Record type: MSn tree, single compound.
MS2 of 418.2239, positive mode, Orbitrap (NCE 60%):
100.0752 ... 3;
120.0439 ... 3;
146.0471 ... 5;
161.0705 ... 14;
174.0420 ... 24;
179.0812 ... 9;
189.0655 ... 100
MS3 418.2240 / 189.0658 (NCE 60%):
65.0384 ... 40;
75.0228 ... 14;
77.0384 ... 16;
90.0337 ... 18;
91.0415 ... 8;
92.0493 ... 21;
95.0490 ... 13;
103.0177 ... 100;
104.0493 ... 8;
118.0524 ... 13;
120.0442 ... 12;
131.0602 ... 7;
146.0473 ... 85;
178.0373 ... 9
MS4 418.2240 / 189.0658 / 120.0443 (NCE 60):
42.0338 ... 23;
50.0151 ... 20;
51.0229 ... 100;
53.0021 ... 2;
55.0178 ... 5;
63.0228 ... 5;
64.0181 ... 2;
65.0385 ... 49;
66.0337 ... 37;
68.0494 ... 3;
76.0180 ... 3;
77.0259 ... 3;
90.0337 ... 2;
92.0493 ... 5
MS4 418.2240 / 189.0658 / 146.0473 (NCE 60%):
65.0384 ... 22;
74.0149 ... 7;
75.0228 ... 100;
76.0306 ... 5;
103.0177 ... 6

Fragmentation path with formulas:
C24H28N5O2+, minus C14H19N3 gives C10H9N2O2+, minus C2H3O gives C8H6N2O+
{"adduct": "[M+H]+", "formula": "C24H27N5O2", "smiles": "COc1c2ccc(C(=O)N3CC(n4c(C(C)(C)C)nc5ccccc54)C3)cc2nn1C"}
